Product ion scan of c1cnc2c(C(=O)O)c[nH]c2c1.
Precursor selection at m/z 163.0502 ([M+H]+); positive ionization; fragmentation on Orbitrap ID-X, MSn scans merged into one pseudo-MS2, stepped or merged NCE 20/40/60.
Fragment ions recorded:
**> 30 %** 117.0446 163.0502
**5–30 %** 63.0228 64.0181 90.0337 135.0552 145.0396
**≤ 5 %** 108.0442
